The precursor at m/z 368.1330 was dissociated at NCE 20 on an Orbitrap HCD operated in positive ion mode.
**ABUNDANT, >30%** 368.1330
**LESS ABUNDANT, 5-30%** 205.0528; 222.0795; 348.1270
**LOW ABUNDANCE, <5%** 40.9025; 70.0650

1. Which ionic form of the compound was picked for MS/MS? [M+H]+
2. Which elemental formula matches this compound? C18H20ClF2N3O
3. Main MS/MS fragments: 348.1270 C18H20ClFN3O+; 222.0795 C11H13ClN3+; 205.0528 C11H10ClN2+
4. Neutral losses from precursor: FH (hydrogen fluoride) to 348.1270
5. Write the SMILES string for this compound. O=C(C1CCC(F)(F)CC1)N1CCCC1c1nc2ccc(Cl)cc2[nH]1
